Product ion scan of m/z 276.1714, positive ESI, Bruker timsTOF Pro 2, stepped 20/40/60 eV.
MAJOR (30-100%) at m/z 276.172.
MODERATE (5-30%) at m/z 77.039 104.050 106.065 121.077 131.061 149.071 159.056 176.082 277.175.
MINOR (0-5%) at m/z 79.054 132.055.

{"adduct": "[M+H]+", "formula": "C15H21N3O2", "groups": "amide, alcohol, pyridine, imidazole", "smiles": "CCC(C)(CCO)NC(=O)c1ccc2cncn2c1C", "name": "N-(1-hydroxy-3-methylpentan-3-yl)-5-methylimidazo[1,5-a]pyridine-6-carboxamide"}
